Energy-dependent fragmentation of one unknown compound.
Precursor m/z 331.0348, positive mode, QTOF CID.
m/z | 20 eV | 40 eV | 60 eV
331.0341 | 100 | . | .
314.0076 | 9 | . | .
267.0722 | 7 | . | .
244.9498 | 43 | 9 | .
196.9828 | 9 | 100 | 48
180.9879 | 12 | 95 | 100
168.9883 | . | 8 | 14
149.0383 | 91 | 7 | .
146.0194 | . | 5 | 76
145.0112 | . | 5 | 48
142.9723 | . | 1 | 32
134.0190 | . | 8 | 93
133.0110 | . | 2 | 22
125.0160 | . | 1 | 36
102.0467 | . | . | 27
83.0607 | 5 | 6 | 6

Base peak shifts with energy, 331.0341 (C13H16ClN2O2S2+) first, then 180.9879 (C9H6ClS+) at the top of the ramp.
{"adduct": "[M+H]+", "fragments": "244.9498 C9H6ClO2S2+; 180.9879 C9H6ClS+; 146.0194 C9H6S+; 145.0112 C9H5S+; 133.0110 C8H5S+", "formula": "C13H15ClN2O2S2", "smiles": "S(=O)(=O)(c1c(C)sc2ccc(Cl)cc12)N1CCC(N)C1", "name": "1-[(5-chloro-2-methyl-1-benzothiophen-3-yl)sulfonyl]pyrrolidin-3-amine"}
